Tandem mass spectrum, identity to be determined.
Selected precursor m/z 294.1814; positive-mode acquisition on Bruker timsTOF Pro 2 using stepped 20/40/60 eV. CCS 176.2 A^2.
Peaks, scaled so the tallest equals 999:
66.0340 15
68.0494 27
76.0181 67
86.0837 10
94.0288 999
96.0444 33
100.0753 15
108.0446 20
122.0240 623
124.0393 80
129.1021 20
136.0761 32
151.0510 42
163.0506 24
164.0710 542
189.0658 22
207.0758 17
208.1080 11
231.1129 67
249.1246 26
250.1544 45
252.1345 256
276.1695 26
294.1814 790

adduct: [M+H]+
neutral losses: C3H6 (propene) to 252.1345
formula: C15H23N3O3
smiles: CC(C)Oc1cncc(C(=O)N2CC(O)C(N(C)C)C2)c1
